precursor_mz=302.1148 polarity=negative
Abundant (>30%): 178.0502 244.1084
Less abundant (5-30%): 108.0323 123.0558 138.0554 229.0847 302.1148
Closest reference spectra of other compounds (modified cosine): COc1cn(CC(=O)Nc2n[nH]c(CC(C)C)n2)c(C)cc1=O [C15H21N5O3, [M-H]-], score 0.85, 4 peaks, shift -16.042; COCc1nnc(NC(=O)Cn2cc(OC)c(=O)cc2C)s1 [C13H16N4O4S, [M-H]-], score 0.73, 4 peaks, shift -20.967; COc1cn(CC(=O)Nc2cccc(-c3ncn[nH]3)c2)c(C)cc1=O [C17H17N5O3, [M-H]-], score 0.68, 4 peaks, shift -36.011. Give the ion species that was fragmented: [M-H]-. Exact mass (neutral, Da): 303.1219. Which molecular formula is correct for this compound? C15H17N3O4. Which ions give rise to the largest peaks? 244.1084 C13H14N3O2-, 178.0502 C9H8NO3-, 138.0554 C7H8NO2-, 123.0558 C6H7N2O-, 108.0323 C5H4N2O-. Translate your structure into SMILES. COc1ccc(NC(=O)Cn2cc(OC)c(=O)cc2C)cn1. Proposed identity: 2-(5-methoxy-2-methyl-4-oxopyridin-1(4H)-yl)-N-(6-methoxypyridin-3-yl)acetamide. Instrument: Orbitrap ID-X. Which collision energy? NCE 20%.
